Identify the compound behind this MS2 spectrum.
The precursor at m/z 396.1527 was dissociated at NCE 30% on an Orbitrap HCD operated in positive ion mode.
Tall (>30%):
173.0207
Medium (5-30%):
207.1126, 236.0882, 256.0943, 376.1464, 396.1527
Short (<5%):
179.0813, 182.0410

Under [M+H]+, neutral M equals 396.1527 - 1.0073 = 395.1454 Da.
Accurate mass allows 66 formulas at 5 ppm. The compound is C19H20F3N3O3 (-0.6 ppm, 10 rings plus double bonds).
Breaking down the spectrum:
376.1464 C19H20F2N3O3+, loss of hydrogen fluoride (FH)
256.0943 C13H13F3NO+, loss of C6H8N2O2
236.0882 C13H12F2NO+, loss of C6H9FN2O2
207.1126 C11H15N2O2+, loss of C8H6F3NO
173.0207 C8H4F3O+, loss of C11H17N3O2
Which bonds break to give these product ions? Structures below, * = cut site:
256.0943 *C1CCN(C(=O)c2ccccc2C(F)(F)F)CC1
207.1126 *CCC(CC*)N1CC(=O)N(C2CC2)C1=O
173.0207 *C(=O)c1ccccc1C(F)(F)F
Note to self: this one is C1CN(C(=O)c2ccccc2C(F)(F)F)CCC1N1CC(=O)N(C2CC2)C1=O, C19H20F3N3O3.
